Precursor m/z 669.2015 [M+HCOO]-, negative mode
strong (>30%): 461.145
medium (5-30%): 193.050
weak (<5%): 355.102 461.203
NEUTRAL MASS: 624.2054
FORMULA: C29H36O15
FRAGMENTS: 461.145 C23H25O10-, 355.102 C16H19O9-, 193.050 C10H9O4-
NAME: Bletilloside A
SMILES: COc1cc(C=CC(=O)OCc2ccc(OC3OC(CO)C(O)C(O)C3O)cc2)ccc1OC1OC(CO)C(O)C(O)C1O
INSTRUMENT: Orbitrap ID-X
COLLISION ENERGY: NCE 15
